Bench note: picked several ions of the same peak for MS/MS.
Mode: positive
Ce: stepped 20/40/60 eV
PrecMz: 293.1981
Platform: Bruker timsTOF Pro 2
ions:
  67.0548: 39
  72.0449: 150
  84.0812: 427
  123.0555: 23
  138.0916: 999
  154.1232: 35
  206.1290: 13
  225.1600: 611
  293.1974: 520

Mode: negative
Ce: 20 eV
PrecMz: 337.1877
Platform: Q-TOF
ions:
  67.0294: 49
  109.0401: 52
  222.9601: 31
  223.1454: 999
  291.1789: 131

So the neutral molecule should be 292.1908 from 293.1981 as [M+H]+, 292.1895 from 337.1877 as [M+HCOO]-.
{"formula": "C15H24N4O2", "fragments": "from the [M+H]+ precursor, 225.1600 C12H21N2O2+, 138.0916 C8H12NO+, 84.0812 C5H10N+, 72.0449 C3H6NO+, 67.0548 C5H7+", "smiles": "O=C(CCn1cccn1)NC1CCCC1N1CCC(O)C1", "name": "N-[(1R,2S)-2-(3-hydroxypyrrolidin-1-yl)cyclopentyl]-3-(1H-pyrazol-1-yl)propanamide"}
